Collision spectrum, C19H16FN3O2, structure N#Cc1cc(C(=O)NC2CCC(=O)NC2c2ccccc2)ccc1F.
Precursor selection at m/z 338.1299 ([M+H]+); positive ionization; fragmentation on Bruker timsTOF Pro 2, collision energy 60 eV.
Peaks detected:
91.0544	19
93.0133	3
99.0108	4
100.0183	32
103.0544	3
115.0549	5
117.0577	3
120.0248	100
127.0548	3
128.0628	6
129.0704	8
132.0814	2
145.0398	3
148.0200	58
148.0311	44
